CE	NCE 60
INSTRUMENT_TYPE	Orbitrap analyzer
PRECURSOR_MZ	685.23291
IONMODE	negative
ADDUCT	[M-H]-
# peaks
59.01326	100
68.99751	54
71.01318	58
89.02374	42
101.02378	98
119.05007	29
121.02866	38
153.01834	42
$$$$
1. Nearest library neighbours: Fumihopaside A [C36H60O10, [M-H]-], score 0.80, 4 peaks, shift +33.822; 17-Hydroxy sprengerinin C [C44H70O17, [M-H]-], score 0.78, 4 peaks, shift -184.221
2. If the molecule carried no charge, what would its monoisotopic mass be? 686.2422
3. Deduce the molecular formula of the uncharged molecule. C31H42O17
4. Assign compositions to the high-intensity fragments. 153.01834 C7H5O4-; 121.02866 C7H5O2-; 119.05007 C8H7O-; 101.02378 C4H5O3-; 89.02374 C3H5O3-; 71.01318 C3H3O2-; 68.99751 C3HO2-; 59.01326 C2H3O2-
5. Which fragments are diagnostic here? 59.01326 = acetate or sugar cross-ring ion
6. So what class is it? Lipids and lipid-like molecules / Saccharolipids
7. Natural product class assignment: Terpenoids; Monoterpenoids
8. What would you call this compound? Nuezhenide
9. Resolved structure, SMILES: CC=C1C(OC2OC(CO)C(O)C(O)C2O)OC=C(C(=O)OC)C1CC(=O)OCC1OC(OCCc2ccc(O)cc2)C(O)C(O)C1O
10. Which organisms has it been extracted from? Ligustrum lucidum, Ligustrum japonicum, Syringa vulgaris and 5 more
